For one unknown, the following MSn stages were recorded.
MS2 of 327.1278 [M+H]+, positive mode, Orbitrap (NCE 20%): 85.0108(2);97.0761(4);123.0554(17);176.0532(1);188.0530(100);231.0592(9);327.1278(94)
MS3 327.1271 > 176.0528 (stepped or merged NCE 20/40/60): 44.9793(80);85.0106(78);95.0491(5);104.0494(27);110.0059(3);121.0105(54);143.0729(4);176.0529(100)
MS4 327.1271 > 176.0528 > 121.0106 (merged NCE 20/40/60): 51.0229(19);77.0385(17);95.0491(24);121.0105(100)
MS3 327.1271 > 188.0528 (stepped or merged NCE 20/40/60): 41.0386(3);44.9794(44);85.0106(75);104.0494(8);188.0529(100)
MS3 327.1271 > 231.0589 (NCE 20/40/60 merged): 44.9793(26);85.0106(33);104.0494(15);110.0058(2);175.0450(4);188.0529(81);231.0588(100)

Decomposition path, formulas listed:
C17H19N4OS+ -(C7H9N3O)-> C10H10NS+ -(C3H5N)-> C7H5S+
C17H19N4OS+ -(C6H9N3O)-> C11H10NS+
C17H19N4OS+ -(C5H8N2)-> C12H11N2OS+
1. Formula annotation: C17H18N4OS
2. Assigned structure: n1c(CCNC(=O)c2cc(C)nn2C)csc1-c1ccccc1
